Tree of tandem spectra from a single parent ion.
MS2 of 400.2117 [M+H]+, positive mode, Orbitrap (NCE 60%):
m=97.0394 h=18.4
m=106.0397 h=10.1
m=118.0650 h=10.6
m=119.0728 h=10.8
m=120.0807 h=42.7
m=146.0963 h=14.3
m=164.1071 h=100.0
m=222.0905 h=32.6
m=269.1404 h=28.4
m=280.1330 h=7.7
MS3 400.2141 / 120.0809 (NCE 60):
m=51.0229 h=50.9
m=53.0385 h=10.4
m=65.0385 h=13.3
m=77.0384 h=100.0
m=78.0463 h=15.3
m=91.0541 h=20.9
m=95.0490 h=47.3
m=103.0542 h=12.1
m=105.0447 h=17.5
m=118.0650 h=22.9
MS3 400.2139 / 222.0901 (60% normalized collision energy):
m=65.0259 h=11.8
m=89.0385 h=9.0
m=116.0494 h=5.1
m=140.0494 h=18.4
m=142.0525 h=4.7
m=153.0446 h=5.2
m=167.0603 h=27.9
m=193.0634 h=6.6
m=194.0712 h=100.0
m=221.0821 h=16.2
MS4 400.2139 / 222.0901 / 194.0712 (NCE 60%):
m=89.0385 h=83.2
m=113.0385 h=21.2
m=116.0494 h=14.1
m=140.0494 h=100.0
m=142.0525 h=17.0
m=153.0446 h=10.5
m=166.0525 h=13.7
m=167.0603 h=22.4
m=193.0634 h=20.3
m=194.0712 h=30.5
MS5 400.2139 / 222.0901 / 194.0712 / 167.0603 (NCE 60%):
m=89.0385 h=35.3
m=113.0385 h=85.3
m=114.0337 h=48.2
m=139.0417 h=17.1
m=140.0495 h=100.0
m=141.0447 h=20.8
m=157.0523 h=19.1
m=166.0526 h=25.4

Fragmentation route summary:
C24H26N5O+, minus C16H16N4O gives C8H10N+
What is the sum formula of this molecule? C24H25N5O
So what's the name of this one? N-(3,5-DIMETHYLPHENYL)-2-[4-(MORPHOLIN-4-YL)PHENYL]IMIDAZO[1,2-A]PYRAZIN-3-AMINE
Translate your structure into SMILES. Cc1cc(C)cc(Nc2c(-c3ccc(N4CCOCC4)cc3)nc3cnccn23)c1
